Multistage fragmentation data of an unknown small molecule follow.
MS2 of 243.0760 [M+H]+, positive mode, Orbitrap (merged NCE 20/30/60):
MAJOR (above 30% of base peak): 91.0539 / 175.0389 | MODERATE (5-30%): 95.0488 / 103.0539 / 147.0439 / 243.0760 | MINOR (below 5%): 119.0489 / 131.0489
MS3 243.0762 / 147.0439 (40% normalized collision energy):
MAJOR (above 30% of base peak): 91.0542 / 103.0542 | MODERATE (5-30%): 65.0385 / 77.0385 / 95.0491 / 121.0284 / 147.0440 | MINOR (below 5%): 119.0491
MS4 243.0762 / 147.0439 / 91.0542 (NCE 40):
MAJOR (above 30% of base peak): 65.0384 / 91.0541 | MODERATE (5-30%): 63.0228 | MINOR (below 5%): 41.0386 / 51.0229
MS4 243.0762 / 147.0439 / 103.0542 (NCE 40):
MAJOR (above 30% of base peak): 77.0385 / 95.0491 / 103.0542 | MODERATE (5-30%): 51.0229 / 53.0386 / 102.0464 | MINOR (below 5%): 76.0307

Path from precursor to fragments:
C13H11N2O3+, minus C4H4N2O gives C9H7O2+, minus C2O2 gives C7H7+
C13H11N2O3+, minus C4H4N2O gives C9H7O2+, minus CO2 gives C8H7+
Formula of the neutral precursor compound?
C13H10N2O3
Proposed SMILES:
O=C(O)c1oc2ccccc2c1Cn1cccn1
